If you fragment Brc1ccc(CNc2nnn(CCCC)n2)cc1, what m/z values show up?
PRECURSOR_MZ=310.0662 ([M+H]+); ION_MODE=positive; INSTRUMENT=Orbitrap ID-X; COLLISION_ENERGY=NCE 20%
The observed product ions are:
Major, >30%: 98.046 [C2H4N5+] 154.108 [C6H12N5+] 254.003 [C8H9BrN5+] 310.066 [C12H17BrN5+] | Moderate, 5-30%: 168.965 [C7H6Br+] | Minor, <5%: 70.040
